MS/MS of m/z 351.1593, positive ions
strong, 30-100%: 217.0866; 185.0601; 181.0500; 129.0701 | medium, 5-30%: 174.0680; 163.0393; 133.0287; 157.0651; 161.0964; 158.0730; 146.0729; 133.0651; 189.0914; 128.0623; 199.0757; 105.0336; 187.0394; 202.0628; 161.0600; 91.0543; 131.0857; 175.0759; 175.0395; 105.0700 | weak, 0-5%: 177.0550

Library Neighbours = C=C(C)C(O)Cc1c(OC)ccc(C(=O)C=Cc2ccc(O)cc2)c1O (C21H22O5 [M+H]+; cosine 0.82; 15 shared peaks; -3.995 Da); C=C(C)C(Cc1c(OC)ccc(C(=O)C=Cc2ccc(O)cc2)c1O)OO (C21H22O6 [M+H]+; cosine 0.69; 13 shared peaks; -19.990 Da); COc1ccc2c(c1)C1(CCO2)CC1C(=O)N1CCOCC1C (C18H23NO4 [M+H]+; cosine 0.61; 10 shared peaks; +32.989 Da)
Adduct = [M+H]+
Formula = C22H22O4
Fragments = 217.0866 C13H13O3+; 185.0601 C12H9O2+; 174.0680 C11H10O2+; 161.0964 C11H13O+; 158.0730 C11H10O+; 157.0651 C11H9O+; 133.0287 C8H5O2+; 129.0701 C10H9+
Rdbe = 12
Class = Benzopyrans / 1-benzopyrans
Name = Millepachine
Smiles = COc1ccc(C=CC(=O)c2ccc(OC)c3c2OC(C)(C)C=C3)cc1
Instrument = Orbitrap ID-X
Collision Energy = 60% (normalized)
